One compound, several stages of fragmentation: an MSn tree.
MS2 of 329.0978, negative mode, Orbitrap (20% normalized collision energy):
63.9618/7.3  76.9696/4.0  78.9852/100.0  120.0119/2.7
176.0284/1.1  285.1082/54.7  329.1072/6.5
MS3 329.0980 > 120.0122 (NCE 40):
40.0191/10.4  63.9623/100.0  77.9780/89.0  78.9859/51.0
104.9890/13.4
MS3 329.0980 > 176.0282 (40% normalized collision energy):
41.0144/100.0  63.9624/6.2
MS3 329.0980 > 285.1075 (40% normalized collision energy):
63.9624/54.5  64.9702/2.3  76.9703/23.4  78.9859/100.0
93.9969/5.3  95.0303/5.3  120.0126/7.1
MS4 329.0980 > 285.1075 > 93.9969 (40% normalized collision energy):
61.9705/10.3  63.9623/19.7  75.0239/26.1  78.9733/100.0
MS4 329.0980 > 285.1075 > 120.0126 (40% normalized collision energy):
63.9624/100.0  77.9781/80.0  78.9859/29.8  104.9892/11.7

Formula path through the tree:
C14H18FN2O4S- -(C11H12FNO2)-> C3H6NO2S-
C14H18FN2O4S- -(C4H13N2O2S)-> C10H5FO2-
C14H18FN2O4S- -(CO2)-> C13H18FN2O2S- -(C12H14FN)-> CH4NO2S-
C14H18FN2O4S- -(CO2)-> C13H18FN2O2S- -(C10H12FN)-> C3H6NO2S-
What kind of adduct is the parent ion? [M-H]-
Write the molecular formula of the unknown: C14H19FN2O4S
What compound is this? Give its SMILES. CS(=O)(=O)N1CCCN(C(C(=O)O)c2ccc(F)cc2)CC1
